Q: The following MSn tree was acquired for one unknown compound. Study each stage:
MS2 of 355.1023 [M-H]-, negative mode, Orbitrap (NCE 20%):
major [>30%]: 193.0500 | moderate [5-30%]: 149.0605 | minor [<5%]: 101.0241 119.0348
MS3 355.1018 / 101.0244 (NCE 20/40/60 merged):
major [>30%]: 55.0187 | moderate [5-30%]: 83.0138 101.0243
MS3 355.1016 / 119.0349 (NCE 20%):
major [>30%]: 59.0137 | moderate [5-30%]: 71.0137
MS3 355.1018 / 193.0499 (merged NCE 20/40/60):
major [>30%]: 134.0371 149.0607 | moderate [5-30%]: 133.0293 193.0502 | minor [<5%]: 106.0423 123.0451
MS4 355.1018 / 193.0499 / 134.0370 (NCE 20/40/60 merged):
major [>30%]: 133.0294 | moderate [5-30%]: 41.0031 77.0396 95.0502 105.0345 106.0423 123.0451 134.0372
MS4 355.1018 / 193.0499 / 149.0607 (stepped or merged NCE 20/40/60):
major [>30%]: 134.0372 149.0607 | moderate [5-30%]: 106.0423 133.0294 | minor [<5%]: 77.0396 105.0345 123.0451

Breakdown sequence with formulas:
C16H19O9-, minus C12H14O6 gives C4H5O3-
C16H19O9-, minus C12H12O5 gives C4H7O4-
C16H19O9-, minus C6H10O5 gives C10H9O4-, minus C2H3O2 gives C8H6O2-
C16H19O9-, minus C6H10O5 gives C10H9O4-, minus CO2 gives C9H9O2-
- Formula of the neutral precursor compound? C16H20O9
- Which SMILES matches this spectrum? c1c(OC)ccc(C=CC(=O)O)c1OC1OC(CO)C(O)C(O)C1O
- Most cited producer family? Asteraceae
